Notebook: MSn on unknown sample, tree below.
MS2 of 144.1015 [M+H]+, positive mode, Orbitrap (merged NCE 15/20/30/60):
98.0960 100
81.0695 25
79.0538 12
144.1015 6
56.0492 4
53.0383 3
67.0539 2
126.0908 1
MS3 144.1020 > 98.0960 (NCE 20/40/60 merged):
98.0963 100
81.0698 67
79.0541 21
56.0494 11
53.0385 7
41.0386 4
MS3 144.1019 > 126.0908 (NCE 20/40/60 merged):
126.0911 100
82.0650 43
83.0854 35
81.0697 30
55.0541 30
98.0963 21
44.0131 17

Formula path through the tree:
C7H14NO2+ -(CH2O2)-> C6H12N+
C7H14NO2+ -(H2O)-> C7H12NO+
1. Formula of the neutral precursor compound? C7H13NO2
2. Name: Cyclopentylglycine
3. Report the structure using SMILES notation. NC(C(=O)O)C1CCCC1
